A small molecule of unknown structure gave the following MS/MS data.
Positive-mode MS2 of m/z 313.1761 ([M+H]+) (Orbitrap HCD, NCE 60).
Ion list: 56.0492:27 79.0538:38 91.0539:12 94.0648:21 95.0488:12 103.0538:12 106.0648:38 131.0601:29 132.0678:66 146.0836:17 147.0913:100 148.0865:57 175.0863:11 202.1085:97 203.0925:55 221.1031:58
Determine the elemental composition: C16H20N6O
SMILES: Cc1nn(C)c(C)c1-c1cc(C(=O)NCCn2cccc2)[nH]n1
